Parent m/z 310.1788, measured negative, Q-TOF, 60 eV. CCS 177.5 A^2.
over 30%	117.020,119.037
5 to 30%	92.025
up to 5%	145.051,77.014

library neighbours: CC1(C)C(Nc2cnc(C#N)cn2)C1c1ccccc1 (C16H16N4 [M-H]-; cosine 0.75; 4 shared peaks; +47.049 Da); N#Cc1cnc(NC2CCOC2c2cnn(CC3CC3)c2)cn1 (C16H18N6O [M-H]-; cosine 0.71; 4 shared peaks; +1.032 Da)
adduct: [M-H]-
formula: C16H21N7
smiles: CN1CCCC(CNc2cnc(C#N)cn2)C1c1cncn1C
